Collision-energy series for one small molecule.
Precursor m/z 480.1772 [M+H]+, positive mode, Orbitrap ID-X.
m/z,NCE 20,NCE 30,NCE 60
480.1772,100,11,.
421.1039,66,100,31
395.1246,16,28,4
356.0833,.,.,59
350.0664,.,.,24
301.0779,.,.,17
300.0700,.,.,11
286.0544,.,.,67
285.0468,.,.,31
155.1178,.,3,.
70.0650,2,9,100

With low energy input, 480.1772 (C23H26ClF3N5O+) is the prominent product ion; with high energy input, 70.0650 (C4H8N+) is.
Question: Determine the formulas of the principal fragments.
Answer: 421.1039 C20H17ClF3N4O+; 395.1246 C19H19ClF3N4+; 350.0664 C17H12ClF3N3+; 300.0700 C16H12ClFN3+; 286.0544 C15H10ClFN3+; 70.0650 C4H8N+
Question: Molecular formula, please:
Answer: C23H25ClF3N5O
Question: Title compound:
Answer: NVS-PAK1-1
Question: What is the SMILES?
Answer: CC(C)NC(=O)N1CCC(N=C2Nc3cc(F)ccc3N(CC(F)F)c3ccc(Cl)cc32)C1
